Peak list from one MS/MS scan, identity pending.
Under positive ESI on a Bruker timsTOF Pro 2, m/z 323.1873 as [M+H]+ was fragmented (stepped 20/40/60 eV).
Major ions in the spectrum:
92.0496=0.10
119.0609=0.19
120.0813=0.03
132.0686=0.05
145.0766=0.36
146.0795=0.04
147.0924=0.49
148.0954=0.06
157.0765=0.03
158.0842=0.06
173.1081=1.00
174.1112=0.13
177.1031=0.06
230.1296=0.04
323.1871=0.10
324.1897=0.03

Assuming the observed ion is [M+H]+, M is 323.1873 - 1.0073 = 322.1800 Da.
Even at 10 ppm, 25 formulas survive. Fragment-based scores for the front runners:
C16H23FN4O2 -1.5 ppm, 90%
C19H22N4O +2.1 ppm, 90%
C17H27N2O2P -3.1 ppm, 89%
C16H26N4OS -8.4 ppm, 90%
Fragment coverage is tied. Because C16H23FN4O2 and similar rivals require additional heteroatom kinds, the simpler C19H22N4O is chosen (+2.1 ppm; RDBE 11).
Product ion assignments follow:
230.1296 C13H16N3O+, loss of C6H7N
177.1031 C10H13N2O+, loss of C9H10N2
173.1081 C11H13N2+, loss of C8H10N2O
158.0842 C10H10N2+, loss of C9H13N2O
147.0924 C9H11N2+, loss of C10H12N2O
145.0766 C9H9N2+, loss of C10H14N2O
132.0686 C8H8N2+, loss of C11H15N2O
119.0609 C7H7N2+, loss of C12H16N2O
92.0496 C6H6N+, loss of C13H17N3O
Fragment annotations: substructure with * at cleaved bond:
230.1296 *C(=O)CNC(C)c1nc2ccccc2n1CC
177.1031 *C(C)NCC(=O)Nc1ccccc1
173.1081 *C(C)c1nc2ccccc2n1CC
147.0924 *c1nc2ccccc2n1CC
Hit: 2-{[1-(1-ethyl-1H-1,3-benzodiazol-2-yl)ethyl]amino}-N-phenylacetamide, C19H22N4O, CCn1c(C(C)NCC(=O)Nc2ccccc2)nc2ccccc21
A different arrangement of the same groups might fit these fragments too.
